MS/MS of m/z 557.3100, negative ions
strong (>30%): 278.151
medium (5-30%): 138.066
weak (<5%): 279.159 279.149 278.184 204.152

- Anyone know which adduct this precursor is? [2M-H]-
- Which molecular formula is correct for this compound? C14H21N3O3
- Interpreted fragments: 278.151 C14H20N3O3-; 138.066 C6H8N3O-
- Number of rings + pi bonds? 6
- Proposed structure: CCn1cc(C(=O)NC2CCCCCC2C(=O)O)cn1
- Instrument: Bruker timsTOF Pro 2
- CE: 20/40/60 eV combined
- CCS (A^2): 236.4
